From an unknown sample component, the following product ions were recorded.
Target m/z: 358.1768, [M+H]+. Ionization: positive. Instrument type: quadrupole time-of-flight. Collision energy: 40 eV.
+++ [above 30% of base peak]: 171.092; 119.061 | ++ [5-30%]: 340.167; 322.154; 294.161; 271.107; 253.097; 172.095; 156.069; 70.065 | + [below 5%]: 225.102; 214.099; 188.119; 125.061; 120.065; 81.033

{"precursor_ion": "C19H24N3O4+", "neutral_losses": "H2O (water) to 340.167, H4O2 (two waters) to 322.154", "diagnostic_ions": "70.065 = pyrrolinium (proline/pyrrolidine immonium)", "formula": "C19H23N3O4", "smiles": "O=C(O)CCC1CC(C(=O)N2CCCC2c2nc3ccccc3[nH]2)CO1"}
